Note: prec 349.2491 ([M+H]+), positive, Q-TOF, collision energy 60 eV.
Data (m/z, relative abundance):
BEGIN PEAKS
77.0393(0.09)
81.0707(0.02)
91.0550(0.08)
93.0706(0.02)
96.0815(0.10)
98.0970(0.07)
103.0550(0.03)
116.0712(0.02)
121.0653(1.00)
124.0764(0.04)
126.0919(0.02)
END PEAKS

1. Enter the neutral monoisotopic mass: 348.2413
2. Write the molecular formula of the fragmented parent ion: C20H33N2O3+
3. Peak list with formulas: 124.0764 C7H10NO+, 121.0653 C8H9O+, 103.0550 C8H7+, 98.0970 C6H12N+, 96.0815 C6H10N+, 91.0550 C7H7+, 77.0393 C6H5+
4. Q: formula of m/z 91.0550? C7H7+
5. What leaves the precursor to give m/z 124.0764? C13H23NO2
6. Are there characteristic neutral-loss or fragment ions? 91.0550 = benzyl/tropylium; 77.0393 = phenyl
7. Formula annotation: C20H32N2O3
8. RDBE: 6
9. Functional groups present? urea, benzene ring, piperidine
10. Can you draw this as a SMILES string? CCCOc1ccc(CNC(=O)N2CCCC(COCC)C2)c(C)c1
11. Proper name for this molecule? 3-(ethoxymethyl)-N-[(2-methyl-4-propoxyphenyl)methyl]piperidine-1-carboxamide
